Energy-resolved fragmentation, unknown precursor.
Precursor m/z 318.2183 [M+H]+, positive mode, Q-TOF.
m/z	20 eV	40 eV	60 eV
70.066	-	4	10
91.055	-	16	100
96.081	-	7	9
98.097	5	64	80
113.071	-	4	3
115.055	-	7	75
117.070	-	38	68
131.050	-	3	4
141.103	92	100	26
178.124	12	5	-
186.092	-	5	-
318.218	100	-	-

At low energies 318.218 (C18H28N3O2+) dominates the spectrum; 91.055 (C7H7+) does so at high energies.
fragments: 178.124 C11H16NO+; 141.103 C7H13N2O+; 117.070 C9H9+; 115.055 C9H7+; 98.097 C6H12N+; 91.055 C7H7+; 70.066 C4H8N+
formula: C18H27N3O2
smiles: CN1CCC(NC(=O)N2CCOC(Cc3ccccc3)C2)CC1
